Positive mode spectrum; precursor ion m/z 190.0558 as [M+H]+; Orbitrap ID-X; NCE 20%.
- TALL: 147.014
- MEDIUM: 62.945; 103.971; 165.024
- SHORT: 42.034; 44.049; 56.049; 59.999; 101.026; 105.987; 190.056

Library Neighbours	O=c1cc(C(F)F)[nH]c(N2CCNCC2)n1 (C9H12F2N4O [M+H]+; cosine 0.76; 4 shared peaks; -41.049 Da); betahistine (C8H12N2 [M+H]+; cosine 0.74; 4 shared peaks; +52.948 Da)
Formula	C6H12N3PS
Fragments	147.014 C4H8N2PS+; 103.971 C2H3NPS+; 44.049 C2H6N+
Rdbe	3
Class	Organic thiophosphoric acids and derivatives
Smiles	N1(P(=S)(N2CC2)N2CC2)CC1
Name	thiotepa
